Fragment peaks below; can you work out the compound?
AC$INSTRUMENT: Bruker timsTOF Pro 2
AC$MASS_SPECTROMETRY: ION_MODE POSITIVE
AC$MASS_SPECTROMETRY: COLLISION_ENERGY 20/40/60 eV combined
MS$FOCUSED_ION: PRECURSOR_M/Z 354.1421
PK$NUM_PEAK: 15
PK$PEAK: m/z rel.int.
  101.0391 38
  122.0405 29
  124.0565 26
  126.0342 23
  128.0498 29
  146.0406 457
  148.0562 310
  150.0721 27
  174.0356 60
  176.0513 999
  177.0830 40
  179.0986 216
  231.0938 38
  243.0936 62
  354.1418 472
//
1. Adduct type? [M+H]+
2. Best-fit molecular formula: C20H17F2N3O
3. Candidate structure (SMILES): O=C(c1cnc2ccc(F)cc2c1)N1CCN(c2ccccc2F)CC1
